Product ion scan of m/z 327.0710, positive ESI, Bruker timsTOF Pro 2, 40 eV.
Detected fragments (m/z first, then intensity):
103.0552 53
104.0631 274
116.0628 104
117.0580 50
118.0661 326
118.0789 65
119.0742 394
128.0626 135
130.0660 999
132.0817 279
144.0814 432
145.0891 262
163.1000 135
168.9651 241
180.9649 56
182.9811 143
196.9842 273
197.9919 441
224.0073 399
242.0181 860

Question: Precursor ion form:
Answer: [M+H]+
Question: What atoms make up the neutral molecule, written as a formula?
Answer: C14H19BrN2O2
Question: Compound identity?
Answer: 2-(2-bromophenyl)-N-(propan-2-yl)morpholine-4-carboxamide
Question: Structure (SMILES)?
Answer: CC(C)NC(=O)N1CCOC(c2ccccc2Br)C1
